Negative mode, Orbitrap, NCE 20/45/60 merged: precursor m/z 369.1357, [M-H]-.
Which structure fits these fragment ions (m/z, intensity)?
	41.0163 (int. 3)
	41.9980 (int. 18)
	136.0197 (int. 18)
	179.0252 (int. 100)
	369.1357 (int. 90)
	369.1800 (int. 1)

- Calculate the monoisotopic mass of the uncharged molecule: 370.1441
- Fragment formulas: 41.9980 CNO-
- Identify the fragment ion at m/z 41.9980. CNO-
- Precursor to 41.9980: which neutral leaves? C18H18FN3O2
- Key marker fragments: 41.9980 = cyanate
- What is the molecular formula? C19H19FN4O3
- Can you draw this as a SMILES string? Cn1cccc1C(=O)N1CCC(n2c(=O)[nH]c3ccc(F)cc3c2=O)CC1
